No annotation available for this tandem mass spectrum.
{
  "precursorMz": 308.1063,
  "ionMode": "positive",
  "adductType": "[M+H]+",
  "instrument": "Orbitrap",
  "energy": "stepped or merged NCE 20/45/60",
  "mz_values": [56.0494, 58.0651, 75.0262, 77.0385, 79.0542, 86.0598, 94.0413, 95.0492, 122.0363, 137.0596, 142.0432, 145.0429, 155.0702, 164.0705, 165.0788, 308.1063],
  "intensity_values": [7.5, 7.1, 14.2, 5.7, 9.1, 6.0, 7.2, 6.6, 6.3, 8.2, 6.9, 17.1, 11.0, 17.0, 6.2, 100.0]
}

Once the [M+H]+ adduct is accounted for, M = 308.1063 - 1.0073 = 307.0990 Da.
5 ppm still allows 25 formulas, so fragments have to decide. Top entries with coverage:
C14H17N3O3S -0.1 ppm, 100%
C9H18ClN7OS +2.7 ppm, 100%
C11H18FN3O4S -3.8 ppm, 100%
Tied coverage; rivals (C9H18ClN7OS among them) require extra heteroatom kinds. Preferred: C14H17N3O3S, -0.1 ppm, RDBE 8.
The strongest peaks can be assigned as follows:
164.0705 C9H10NO2+, loss of C5H8N2OS
145.0429 C5H9N2OS+, loss of C9H9NO2
137.0596 C8H9O2+, loss of C6H9N3OS
79.0542 C6H7+, loss of C8H11N3O3S
75.0262 C3H7S+, loss of C11H11N3O3
Formula C14H17N3O3S - structure COc1ccc(C=NNC2=NC(=O)C(C)(C)S2)cc1OC.
